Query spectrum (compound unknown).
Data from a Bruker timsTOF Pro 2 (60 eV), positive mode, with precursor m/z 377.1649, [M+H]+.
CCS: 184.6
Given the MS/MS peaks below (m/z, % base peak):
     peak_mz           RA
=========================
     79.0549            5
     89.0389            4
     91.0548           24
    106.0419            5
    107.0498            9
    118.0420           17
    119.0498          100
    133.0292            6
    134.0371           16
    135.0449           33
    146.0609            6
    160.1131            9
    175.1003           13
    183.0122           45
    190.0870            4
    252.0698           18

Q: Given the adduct [M+H]+, what is the neutral mass? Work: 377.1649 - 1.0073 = 376.1576 Da.
Accurate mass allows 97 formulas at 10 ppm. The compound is C18H24N4O3S (+1.9 ppm, 9 rings plus double bonds).
My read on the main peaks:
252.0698 C12H14NO3S+, loss of C6H11N3
183.0122 C8H7O3S+, loss of C10H18N4
160.1131 C11H14N+, loss of C7H11N3O3S
146.0609 C9H8NO+, loss of C9H17N3O2S
119.0498 C8H7O+, loss of C10H18N4O2S
91.0548 C7H7+, loss of C11H18N4O3S
89.0389 C7H5+, loss of C11H20N4O3S
Proposed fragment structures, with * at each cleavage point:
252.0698 *C(=O)c1cc(S(=O)(=O)N2CCCC2)ccc1C
183.0122 *C(=O)c1cc(S(*)(=O)=O)ccc1C
146.0609 *CNC(=O)c1cc(*)ccc1C
119.0498 *C(=O)c1cc(*)ccc1C
Final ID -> Cc1ccc(S(=O)(=O)N2CCCC2)cc1C(=O)NCCCn1ccnc1 | C18H24N4O3S
